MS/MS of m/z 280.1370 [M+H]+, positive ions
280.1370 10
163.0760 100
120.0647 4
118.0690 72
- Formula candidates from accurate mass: C15H21NO2S (+1.5 ppm), C12H22FNO3S (-2.6 ppm), C12H19F2NO4 (+5.4 ppm); 13 CHNOPSFCl formulas within 10 ppm
- Formula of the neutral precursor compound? C15H21NO2S
- Major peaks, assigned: 163.0760 C10H11O2+, 118.0690 C5H12NS+
- Tentative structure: CC(C)c1ccc(O)c(C(=O)N2CCCSCC2)c1
- Compound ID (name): 4-(propan-2-yl)-2-(1,4-thiazepane-4-carbonyl)phenol
- Instrument: Bruker timsTOF Pro 2
- CE: 20 eV
- Collision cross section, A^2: 165.5
